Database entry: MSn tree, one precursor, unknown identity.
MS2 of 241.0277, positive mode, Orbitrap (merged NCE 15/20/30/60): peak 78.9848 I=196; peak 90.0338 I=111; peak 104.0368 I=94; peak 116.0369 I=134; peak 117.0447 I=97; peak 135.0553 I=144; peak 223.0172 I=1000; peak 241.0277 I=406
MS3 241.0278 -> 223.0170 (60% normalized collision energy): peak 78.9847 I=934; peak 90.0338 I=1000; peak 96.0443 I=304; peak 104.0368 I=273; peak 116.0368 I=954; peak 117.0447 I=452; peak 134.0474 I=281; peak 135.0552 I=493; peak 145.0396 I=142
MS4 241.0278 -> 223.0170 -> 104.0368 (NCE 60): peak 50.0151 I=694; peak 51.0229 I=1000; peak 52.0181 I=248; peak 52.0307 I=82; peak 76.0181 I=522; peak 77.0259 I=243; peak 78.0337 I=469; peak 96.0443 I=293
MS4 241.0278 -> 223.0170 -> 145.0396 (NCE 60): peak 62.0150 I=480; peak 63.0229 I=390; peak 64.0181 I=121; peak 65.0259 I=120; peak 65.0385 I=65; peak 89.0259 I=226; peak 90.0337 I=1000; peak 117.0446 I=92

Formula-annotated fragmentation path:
C9H9N2O4S+ -(H2O)-> C9H7N2O3S+ -(CH2O2S)-> C8H5N2O+
1. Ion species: [M+H]+
2. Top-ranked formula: C9H8N2O4S
3. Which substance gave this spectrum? 3-methanesulfonylimidazo[1,5-a]pyridine-1-carboxylic acid
4. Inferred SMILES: CS(=O)(=O)c1nc(C(=O)O)c2ccccn12
